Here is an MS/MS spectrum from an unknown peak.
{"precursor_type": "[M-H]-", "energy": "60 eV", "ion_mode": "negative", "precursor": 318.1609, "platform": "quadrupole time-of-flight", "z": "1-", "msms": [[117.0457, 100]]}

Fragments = 117.0457 C7H5N2-
Formula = C20H21N3O
Rdbe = 12
Groups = amide, benzene ring, imidazole
Smiles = O=C(CCn1cnc2ccccc21)Nc1cccc2c1CCCC2
